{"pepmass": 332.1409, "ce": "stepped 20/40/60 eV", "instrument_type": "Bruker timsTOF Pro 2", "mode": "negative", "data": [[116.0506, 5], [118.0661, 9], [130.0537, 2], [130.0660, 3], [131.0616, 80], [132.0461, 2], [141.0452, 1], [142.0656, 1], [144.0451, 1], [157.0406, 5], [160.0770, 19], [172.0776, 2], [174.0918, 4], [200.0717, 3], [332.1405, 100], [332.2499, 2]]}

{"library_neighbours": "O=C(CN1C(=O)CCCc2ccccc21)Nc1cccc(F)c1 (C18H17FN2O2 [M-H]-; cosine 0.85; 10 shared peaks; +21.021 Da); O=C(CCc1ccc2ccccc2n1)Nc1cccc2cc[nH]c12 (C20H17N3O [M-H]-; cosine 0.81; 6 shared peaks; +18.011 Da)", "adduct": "[M-H]-", "neutral_mass": "333.1477", "candidate_formulas": "C20H19N3O2 (+1.3 ppm), C8H22F2N7O3P (-2.4 ppm), C18H24NO3P (-3.6 ppm), C14H21F2N3O4 (-5.5 ppm), C11H26F2N3O2PS (+9.1 ppm); 48 CHNOPSFCl formulas within 10 ppm", "formula": "C20H19N3O2", "fragments": "174.0918 C11H12NO-, 160.0770 C10H10NO-, 157.0406 C9H5N2O-, 131.0616 C8H7N2-, 118.0661 C8H8N-, 116.0506 C8H6N-", "name": "N-(5-cyano-2-methylphenyl)-2-(2-oxo-2,3,4,5-tetrahydro-1H-1-benzazepin-1-yl)acetamide", "smiles": "c1(NC(=O)CN2C(=O)CCCc3ccccc32)cc(C#N)ccc1C"}
